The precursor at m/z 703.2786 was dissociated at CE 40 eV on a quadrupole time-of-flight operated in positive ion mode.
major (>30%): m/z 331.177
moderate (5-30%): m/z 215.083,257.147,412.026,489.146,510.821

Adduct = [2M+Na]+
Neutral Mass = 340.1457
Formula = C16H24N2O4S
Rdbe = 6
Smiles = CC(CO)NS(=O)(=O)c1ccc(C(=O)N2CCC(C)(C)C2)cc1
